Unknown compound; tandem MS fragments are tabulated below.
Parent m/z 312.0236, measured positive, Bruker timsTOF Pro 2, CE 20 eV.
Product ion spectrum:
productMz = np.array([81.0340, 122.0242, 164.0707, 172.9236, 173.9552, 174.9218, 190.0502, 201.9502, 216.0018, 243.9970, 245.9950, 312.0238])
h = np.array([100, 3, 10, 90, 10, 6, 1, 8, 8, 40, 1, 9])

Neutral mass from [M+H]+: 312.0236 - 1.0073 = 311.0163 Da.
Allowing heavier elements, C13H14BrNO3 fits at +2.0 ppm (RDBE 7).
Fragment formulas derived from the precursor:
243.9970 C9H11BrNO2+, loss of C4H4O
216.0018 C8H11BrNO+, loss of C5H4O2
201.9502 C6H5BrNO2+, loss of C7H10O
173.9552 C5H5BrNO+, loss of C8H10O2
172.9236 C5H2BrO2+, loss of C8H13NO
164.0707 C9H10NO2+, loss of C4H5BrO
81.0340 C5H5O+, loss of C8H10BrNO2
The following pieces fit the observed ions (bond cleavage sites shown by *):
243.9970 *CN(C(=O)c1coc(Br)c1)C(C)C
201.9502 *CN(*)C(=O)c1coc(Br)c1
172.9236 *C(=O)c1coc(Br)c1
164.0707 *C(=O)N(Cc1ccco1)C(C)C
The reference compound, CC(C)N(Cc1ccco1)C(=O)c1coc(Br)c1, has the formula C13H14BrNO3.
